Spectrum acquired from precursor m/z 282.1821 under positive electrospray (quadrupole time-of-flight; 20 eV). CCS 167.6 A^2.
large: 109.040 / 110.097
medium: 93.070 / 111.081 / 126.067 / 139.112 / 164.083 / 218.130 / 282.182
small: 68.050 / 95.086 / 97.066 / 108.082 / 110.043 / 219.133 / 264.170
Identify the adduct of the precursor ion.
[M+H]+
Suggest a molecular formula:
C14H23N3O3
Structure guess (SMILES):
CCOC1CC(O)(CNC(=O)c2cnn(C)c2)C1(C)C
Name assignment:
N-[(3-ethoxy-1-hydroxy-2,2-dimethylcyclobutyl)methyl]-1-methyl-1H-pyrazole-4-carboxamide
